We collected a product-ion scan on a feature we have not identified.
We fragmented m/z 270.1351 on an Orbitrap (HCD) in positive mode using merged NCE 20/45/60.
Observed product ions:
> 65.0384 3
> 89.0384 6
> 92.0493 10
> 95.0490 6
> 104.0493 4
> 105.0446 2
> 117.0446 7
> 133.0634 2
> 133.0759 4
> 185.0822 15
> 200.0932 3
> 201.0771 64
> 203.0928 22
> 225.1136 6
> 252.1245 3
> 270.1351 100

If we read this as [M+H]+, the neutral should be 270.1351 - 1.0073 = 269.1278 Da.
6 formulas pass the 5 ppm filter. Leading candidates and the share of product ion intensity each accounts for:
C6H17ClFN9 -0.5 ppm, 69%
C14H15N5O +0.6 ppm, 100%
C10H20FNO6 +1.3 ppm, 58%
C11H24FNOS2 -1.9 ppm, 32%
C14H23NS2 +2.3 ppm, 69%
In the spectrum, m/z 185.0822 is attributed to C10H9N4+ from C14H15N5O, which C14H23NS2 cannot reproduce.
Selected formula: C14H15N5O (error +0.6 ppm, RDBE 10).
Assigned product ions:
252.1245 C14H14N5+, loss of water (H2O)
225.1136 C13H13N4+, loss of formamide (or NH3 + CO) (CH3NO)
203.0928 C10H11N4O+, loss of C4H5N
201.0771 C10H9N4O+, loss of C4H7N
185.0822 C10H9N4+, loss of C4H7NO
Confirmed: Cc1nc(NC(=O)C(C)(C)C#N)nn1-c1ccccc1 (C14H15N5O).
